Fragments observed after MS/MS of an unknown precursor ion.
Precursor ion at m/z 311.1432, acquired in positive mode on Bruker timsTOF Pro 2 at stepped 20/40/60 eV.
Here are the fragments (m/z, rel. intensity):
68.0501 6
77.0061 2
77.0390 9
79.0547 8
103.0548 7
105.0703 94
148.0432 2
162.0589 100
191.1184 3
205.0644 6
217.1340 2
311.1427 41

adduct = [M+H]+
neutral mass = 310.1351
precursor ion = C15H23N2O3S+
fragments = 162.0589 C6H12NO2S+, 105.0703 C8H9+, 103.0548 C8H7+, 79.0547 C6H7+, 77.0390 C6H5+
diagnostic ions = 77.0390 = phenyl
formula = C15H22N2O3S
rdbe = 6
groups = amide, tertiary amine, benzene ring
smiles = CCS(=O)(=O)C1CN(CC(=O)NCc2cccc(C)c2)C1
